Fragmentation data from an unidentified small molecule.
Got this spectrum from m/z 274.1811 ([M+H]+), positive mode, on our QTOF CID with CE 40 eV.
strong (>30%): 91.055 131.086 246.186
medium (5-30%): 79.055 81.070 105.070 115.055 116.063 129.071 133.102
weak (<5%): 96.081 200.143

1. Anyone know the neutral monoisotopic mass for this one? 273.1729
2. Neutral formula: C17H23NO2
3. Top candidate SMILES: Cc1ccccc1C1(C(=O)N2CC(C)C(CO)C2)CC1
